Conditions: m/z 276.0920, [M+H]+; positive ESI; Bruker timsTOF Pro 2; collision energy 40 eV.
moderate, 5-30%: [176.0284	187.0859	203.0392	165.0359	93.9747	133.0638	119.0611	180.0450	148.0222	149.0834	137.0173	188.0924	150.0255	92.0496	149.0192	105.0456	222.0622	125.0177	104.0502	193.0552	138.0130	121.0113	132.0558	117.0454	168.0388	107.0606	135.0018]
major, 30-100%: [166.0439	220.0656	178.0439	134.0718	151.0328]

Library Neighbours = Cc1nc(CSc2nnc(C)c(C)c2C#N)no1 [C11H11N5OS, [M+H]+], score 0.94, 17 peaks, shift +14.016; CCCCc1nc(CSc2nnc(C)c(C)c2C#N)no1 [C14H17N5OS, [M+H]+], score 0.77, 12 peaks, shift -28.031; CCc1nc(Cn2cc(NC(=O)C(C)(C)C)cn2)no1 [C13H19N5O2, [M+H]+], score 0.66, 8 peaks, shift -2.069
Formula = C12H13N5OS
Fragments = 220.0656 C9H10N5S+; 178.0439 C8H8N3S+; 166.0439 C7H8N3S+
Groups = nitrile; thioether
Smiles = CCc1nc(CSc2nnc(C)c(C)c2C#N)no1
